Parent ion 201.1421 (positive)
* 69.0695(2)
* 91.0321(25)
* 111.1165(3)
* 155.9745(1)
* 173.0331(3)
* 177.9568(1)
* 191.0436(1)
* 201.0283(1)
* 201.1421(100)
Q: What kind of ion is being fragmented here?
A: [M+H]+
Q: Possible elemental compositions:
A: C10H20N2S (+0.5 ppm)
Q: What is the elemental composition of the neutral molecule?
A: C10H20N2S
Q: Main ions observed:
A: 111.1165 C8H15+; 91.0321 C2H7N2S+
Q: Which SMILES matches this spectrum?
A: CSC1=NC(C)(C)CCC(C)(C)N1
Q: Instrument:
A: Orbitrap ID-X
Q: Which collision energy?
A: 20% (normalized)
